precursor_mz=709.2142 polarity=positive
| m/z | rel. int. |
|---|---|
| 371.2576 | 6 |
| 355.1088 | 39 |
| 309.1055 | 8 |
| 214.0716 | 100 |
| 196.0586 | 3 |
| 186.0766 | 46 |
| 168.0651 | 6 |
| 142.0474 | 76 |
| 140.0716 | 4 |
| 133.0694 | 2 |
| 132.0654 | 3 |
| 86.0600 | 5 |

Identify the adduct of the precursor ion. [2M+H]+
Write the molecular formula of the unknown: C16H16F2N2O5
Note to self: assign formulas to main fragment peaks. 214.0716 C9H12NO5+, 186.0766 C8H12NO4+, 168.0651 C8H10NO3+, 86.0600 C4H8NO+
Detected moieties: carboxylic acid, amide, lactam, benzene ring, morpholine, aryl fluoride
Resolved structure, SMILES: O=C(O)C1CN(C(=O)C2CC(=O)N(c3cc(F)cc(F)c3)C2)CCO1
Record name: 4-[1-(3,5-difluorophenyl)-5-oxopyrrolidine-3-carbonyl]morpholine-2-carboxylic acid
Which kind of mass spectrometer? Bruker timsTOF Pro 2
Which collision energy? 60 eV
Collision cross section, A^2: 243.8
